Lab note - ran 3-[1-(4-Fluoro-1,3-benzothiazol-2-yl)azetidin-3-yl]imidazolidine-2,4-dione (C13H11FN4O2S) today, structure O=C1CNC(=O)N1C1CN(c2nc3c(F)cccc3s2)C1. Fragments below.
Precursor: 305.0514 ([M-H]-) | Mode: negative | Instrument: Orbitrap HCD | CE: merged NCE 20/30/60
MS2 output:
m/z I(rel)
305.0504 999
285.0443 31
222.0500 150
193.0233 136
167.9919 44
167.0077 506
166.0125 140
166.0001 23
125.0351 127
99.0195 353
83.0245 80
81.9929 91
41.9980 342
